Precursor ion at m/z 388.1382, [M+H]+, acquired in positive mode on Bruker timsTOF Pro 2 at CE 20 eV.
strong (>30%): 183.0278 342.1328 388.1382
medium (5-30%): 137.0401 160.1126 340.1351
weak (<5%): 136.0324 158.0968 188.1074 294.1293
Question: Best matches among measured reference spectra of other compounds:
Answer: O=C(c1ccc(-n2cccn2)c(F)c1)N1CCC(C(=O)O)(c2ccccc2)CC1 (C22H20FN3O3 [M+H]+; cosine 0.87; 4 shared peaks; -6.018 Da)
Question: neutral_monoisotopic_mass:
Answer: 387.1304
Question: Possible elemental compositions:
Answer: C10H19F2N7O7 (-1.2 ppm), C21H22FNO3S (+1.2 ppm), C18H23F2NO4S (-1.7 ppm), C18H26FNO3S2 (-7.5 ppm); 112 CHNOPSFCl formulas within 10 ppm
Question: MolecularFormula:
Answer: C21H22FNO3S
Question: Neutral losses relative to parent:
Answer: CH2O2 (formic acid (or H2O + CO)) to 342.1328, CH4S (methanethiol) to 340.1351
Question: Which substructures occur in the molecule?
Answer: carboxylic acid, amide, thioether, benzene ring, piperidine, aryl fluoride
Question: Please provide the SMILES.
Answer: CSCc1cc(C(=O)N2CCC(C(=O)O)(c3ccccc3)CC2)ccc1F
